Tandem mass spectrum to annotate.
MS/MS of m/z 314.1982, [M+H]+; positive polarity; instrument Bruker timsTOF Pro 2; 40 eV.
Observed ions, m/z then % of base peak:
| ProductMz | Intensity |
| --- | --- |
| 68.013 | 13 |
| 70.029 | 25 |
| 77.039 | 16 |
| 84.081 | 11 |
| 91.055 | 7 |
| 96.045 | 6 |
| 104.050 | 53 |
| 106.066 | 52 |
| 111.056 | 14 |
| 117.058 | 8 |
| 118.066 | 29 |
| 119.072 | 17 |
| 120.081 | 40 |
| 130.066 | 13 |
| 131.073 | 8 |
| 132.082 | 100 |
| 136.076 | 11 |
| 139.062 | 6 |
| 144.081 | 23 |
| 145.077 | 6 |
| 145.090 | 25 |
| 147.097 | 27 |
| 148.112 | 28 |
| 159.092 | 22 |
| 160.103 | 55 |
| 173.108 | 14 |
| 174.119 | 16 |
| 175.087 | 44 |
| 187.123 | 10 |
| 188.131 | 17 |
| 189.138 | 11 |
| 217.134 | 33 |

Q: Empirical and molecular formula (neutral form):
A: C17H23N5O
Q: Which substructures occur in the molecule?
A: amide; aniline nitrogen; benzene ring; piperazine
Q: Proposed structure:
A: CCC1CN(c2ccccc2)CCN1C(=O)c1cnnn1CC
